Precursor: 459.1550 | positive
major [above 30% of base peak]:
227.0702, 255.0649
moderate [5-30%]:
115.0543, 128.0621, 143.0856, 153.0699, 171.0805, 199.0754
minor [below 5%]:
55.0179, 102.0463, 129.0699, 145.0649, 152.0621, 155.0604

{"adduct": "[M+H]+", "formula": "C26H22N2O6", "precursor_ion": "C26H23N2O6+", "fragments": "255.0649 C15H11O4+; 227.0702 C14H11O3+; 199.0754 C13H11O2+; 128.0621 C10H8+; 115.0543 C9H7+", "name": "EiM07-29544", "smiles": "Cc1coc2cc3oc(=O)c(CC(=O)NC(Cc4c[nH]c5ccccc45)C(=O)O)c(C)c3cc12", "instrument": "Orbitrap ID-X, MSn scans merged into one pseudo-MS2", "collision_energy": "merged NCE 15/20/40/60"}
